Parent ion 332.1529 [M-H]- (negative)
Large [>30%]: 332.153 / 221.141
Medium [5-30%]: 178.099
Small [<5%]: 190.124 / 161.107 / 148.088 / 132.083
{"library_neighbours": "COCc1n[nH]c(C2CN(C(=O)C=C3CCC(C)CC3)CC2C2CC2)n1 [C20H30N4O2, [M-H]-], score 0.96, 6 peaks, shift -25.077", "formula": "C16H20FN5O2", "smiles": "COCc1n[nH]c(C2CN(C(=O)c3cc(F)c[nH]3)CC2C2CC2)n1", "instrument": "Bruker timsTOF Pro 2", "collision_energy": "20/40/60 eV combined", "ccs": "188.1"}
